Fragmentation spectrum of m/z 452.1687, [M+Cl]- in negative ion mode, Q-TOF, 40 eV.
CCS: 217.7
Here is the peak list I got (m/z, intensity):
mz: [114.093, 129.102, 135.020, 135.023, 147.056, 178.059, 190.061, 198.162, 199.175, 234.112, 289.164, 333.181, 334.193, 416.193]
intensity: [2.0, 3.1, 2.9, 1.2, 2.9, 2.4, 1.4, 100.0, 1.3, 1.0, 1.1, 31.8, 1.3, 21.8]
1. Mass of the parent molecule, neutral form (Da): 417.1988
2. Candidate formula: C18H26F3N5O3
3. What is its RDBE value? 7
4. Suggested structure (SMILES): n1cc(NC(=O)N2CCN(CC(=O)NC(C)CC)CC2)ccc1OCC(F)(F)F
5. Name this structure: 4-{[(butan-2-yl)carbamoyl]methyl}-N-[6-(2,2,2-trifluoroethoxy)pyridin-3-yl]piperazine-1-carboxamide
